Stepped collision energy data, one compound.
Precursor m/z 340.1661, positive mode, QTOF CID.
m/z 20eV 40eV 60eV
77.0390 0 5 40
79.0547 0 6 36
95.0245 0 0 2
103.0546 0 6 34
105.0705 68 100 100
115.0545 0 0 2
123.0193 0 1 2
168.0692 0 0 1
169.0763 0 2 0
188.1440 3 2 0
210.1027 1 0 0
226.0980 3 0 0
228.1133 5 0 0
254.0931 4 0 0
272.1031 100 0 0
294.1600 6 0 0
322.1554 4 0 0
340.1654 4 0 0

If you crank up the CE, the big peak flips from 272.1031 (C14H14N3O3+) to 105.0705 (C8H9+).
Adduct	[M+H]+
Fragments	272.1031 C14H14N3O3+, 105.0705 C8H9+, 103.0546 C8H7+, 79.0547 C6H7+, 77.0390 C6H5+
Formula	C19H21N3O3
Smiles	O=C(O)c1cnc(C(=O)N(CCc2ccccc2)C2CCCC2)cn1
